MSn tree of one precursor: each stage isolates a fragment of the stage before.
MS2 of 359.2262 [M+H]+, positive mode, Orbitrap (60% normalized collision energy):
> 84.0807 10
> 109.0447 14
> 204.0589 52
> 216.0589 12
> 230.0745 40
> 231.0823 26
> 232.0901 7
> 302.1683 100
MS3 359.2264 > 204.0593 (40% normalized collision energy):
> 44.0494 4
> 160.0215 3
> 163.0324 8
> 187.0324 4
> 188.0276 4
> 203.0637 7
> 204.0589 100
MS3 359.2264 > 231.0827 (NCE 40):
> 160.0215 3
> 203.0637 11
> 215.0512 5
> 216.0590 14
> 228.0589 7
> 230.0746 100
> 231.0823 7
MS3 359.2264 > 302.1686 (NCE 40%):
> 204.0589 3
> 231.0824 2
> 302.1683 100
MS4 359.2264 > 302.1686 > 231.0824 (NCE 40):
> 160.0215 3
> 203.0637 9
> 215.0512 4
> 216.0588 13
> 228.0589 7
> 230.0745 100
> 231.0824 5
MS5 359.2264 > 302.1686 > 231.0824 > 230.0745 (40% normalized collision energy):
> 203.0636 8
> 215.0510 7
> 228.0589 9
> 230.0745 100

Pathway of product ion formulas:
C20H31N4S+ -(C10H21N)-> C10H10N3S+
C20H31N4S+ -(C8H18N)-> C12H13N3S+
C20H31N4S+ -(C3H7N)-> C17H24N3S+ -(C5H11)-> C12H13N3S+ -(H)-> C12H12N3S+
1. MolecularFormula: C20H30N4S
2. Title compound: 4-(4-methyl-1-piperazinyl)-6-tert-pentyl-5,6,7,8-tetrahydro[1]benzothieno[2,3-d]pyrimidine
3. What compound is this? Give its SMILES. CCC(C)(C)C1CCc2sc3ncnc(N4CCN(C)CC4)c3c2C1
